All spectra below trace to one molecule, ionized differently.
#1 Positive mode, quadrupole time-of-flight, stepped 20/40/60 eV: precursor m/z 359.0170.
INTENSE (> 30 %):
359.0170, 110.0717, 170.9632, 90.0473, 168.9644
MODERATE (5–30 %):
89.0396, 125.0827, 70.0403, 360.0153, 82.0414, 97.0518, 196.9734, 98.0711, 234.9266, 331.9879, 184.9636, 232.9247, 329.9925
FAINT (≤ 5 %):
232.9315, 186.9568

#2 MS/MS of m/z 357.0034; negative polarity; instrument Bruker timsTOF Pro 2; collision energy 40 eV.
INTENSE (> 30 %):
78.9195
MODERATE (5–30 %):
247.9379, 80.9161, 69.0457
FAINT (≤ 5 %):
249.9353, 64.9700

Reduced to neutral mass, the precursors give 358.0097 from 359.0170 as [M+H]+; 358.0107 from 357.0034 as [M-H]-.
FORMULA	C12H15BrN4O2S
FRAGMENTS	from the [M+H]+ precursor, 168.9644 C7H6Br+, 125.0827 C5H9N4+, 110.0717 C5H8N3+, 90.0473 C7H6+, 89.0396 C7H5+
SMILES	CCn1cnnc1CNS(=O)(=O)c1ccc(C)cc1Br
